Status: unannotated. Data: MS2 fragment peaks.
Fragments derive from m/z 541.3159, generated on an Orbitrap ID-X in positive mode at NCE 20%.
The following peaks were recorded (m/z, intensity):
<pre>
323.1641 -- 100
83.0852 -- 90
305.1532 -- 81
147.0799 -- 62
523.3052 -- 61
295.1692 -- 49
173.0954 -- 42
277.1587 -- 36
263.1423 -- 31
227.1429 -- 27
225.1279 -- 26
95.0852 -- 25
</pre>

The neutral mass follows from [M+H]+ as 541.3159 - 1.0073 = 540.3086 Da.
Entry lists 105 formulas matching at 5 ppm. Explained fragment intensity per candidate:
C32H44O7 -0.1 ppm, 100%
C27H41N8O2P -0.7 ppm, 100%
C28H41ClN8O -1.0 ppm, 100%
C26H45FN6OS2 +1.1 ppm, 89%
Rather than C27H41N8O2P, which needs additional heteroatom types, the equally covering C32H44O7 is selected (-0.1 ppm, RDBE 11).
Interpreting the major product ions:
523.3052 C32H43O6+, loss of water (H2O)
323.1641 C21H23O3+, loss of C11H22O4
305.1532 C21H21O2+, loss of C11H24O5
295.1692 C20H23O2+, loss of C12H22O5
277.1587 C20H21O+, loss of C12H24O6
263.1423 C19H19O+, loss of C13H26O6
173.0954 C12H13O+, loss of C20H32O6
147.0799 C10H11O+, loss of C22H34O6
83.0852 C6H11+, loss of C26H34O7
Annotated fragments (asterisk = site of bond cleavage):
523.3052 *C1CC2(C)C(CC3OC(C4CCCCC4)OC32C(=O)COC(=O)C(C)C)C2CCC3=CC(=O)C=CC3(C)C12
83.0852 *C1CCCCC1
Solution: Ciclesonide (C32H44O7), SMILES CC(C)C(=O)OCC(=O)C12OC(C3CCCCC3)OC1CC1C3CCC4=CC(=O)C=CC4(C)C3C(O)CC12C.
